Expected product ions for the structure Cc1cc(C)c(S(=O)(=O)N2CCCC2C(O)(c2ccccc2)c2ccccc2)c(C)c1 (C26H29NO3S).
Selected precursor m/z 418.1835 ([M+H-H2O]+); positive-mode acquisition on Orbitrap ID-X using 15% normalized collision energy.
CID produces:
strong (>30%): 418.1841 [C26H28NO2S+] 183.0476 [C9H11O2S+] 137.0961 234.1280 [C17H16N+]
medium (5-30%): 119.0856 [C9H11+] 235.1357 [C17H17N+]
weak (<5%): 131.0855 [C10H11+]
